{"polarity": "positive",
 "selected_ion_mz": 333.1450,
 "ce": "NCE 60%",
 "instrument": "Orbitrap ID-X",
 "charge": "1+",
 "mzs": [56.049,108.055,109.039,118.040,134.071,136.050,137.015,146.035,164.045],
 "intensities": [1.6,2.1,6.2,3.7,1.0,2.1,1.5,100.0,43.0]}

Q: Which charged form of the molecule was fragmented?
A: [M+H]+
Q: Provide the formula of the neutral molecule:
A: C18H16N6O
Q: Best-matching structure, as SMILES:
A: Cc1cc(C)n(-c2cccc(NC(=O)c3cnn4cccnc34)c2)n1
